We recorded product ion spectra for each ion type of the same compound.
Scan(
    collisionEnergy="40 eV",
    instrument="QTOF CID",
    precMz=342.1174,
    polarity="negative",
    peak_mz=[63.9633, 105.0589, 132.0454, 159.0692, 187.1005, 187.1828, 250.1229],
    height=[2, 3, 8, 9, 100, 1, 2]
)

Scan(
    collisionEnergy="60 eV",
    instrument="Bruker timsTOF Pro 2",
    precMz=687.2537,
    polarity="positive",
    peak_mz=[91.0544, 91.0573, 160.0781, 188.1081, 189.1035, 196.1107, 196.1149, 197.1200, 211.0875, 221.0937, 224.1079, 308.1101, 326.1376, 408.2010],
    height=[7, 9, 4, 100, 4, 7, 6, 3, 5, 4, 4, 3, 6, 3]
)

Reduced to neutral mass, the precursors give 343.1247 from 342.1174 as [M-H]-; 343.1232 from 687.2537 as [2M+H]+.
- Provide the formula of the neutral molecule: C19H21NO3S
- Interpreted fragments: from the [2M+H]+ precursor, 188.1081 C12H14NO+; 91.0544 C7H7+
- Suggested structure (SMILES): O=C(Nc1cccc(CS(=O)(=O)Cc2ccccc2)c1)C1CCC1
